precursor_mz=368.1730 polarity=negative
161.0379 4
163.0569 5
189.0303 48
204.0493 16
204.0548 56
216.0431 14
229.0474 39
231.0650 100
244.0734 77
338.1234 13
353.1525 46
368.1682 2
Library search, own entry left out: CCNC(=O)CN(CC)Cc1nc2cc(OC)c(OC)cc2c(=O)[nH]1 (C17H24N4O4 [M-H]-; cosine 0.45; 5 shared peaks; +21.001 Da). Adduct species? [M-H]-. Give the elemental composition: C19H23N5O3. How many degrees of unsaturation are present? 11. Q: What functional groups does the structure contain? methoxy; tertiary amine; benzene ring; piperidine; imidazole; pyrimidine. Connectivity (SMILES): COc1cc2nc(CN3CCC(c4ncc[nH]4)CC3)[nH]c(=O)c2cc1OC. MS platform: Bruker timsTOF Pro 2. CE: 40 eV. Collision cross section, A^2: 191.7.
